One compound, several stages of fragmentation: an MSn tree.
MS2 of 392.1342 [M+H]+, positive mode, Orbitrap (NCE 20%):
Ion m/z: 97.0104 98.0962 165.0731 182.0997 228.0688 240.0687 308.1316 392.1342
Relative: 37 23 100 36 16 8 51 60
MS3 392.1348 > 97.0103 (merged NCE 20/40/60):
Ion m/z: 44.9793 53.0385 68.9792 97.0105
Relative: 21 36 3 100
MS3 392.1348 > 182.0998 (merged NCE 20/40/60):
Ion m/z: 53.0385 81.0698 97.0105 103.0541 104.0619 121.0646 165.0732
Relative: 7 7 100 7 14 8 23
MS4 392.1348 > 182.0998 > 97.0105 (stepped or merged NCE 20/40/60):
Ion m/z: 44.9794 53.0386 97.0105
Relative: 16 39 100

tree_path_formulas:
C20H26NO3S2+ -(C15H21NO3S)-> C5H5S+
C20H26NO3S2+ -(C10H10O3S)-> C10H16NS+ -(C5H11N)-> C5H5S+
{"formula": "C20H25NO3S2", "smiles": "CS(=O)(=O)c1ccc(CCC(=O)NCC2(c3cccs3)CCCC2)cc1"}
